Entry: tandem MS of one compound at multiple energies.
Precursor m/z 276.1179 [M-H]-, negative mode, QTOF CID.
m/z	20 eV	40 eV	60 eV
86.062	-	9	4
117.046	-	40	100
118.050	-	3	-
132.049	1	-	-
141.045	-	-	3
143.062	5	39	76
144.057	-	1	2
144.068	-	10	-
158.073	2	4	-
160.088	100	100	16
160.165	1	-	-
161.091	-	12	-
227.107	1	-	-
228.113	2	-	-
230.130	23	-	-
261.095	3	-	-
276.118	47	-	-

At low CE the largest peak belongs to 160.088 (C9H10N3-); by high CE, 117.046 (C7H5N2-) is largest.
formula	C14H19N3OS
smiles	CSC(CC)C(=O)NC(C)c1nc2ccccc2[nH]1
